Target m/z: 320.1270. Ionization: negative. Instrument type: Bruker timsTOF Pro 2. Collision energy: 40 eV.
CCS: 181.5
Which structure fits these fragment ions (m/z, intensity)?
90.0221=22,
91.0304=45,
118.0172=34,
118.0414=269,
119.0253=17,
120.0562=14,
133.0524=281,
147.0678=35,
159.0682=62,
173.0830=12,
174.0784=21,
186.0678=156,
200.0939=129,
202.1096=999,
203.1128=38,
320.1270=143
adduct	[M-H]-
precursor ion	C16H14N7O-
fragments	202.1096 C10H12N5-; 200.0939 C10H10N5-; 186.0678 C10H8N3O-; 159.0682 C8H7N4-; 147.0678 C7H7N4-; 133.0524 C6H5N4-; 118.0414 C6H4N3-; 91.0304 C5H3N2-
formula	C16H15N7O
rdbe	13
groups	amide; nitrile; pyrrolidine; imidazole
smiles	N#Cc1cc(C(=O)N2CCC(Nc3ccc4nccn4n3)C2)c[nH]1
name	4-[3-({imidazo[1,2-b]pyridazin-6-yl}amino)pyrrolidine-1-carbonyl]-1H-pyrrole-2-carbonitrile
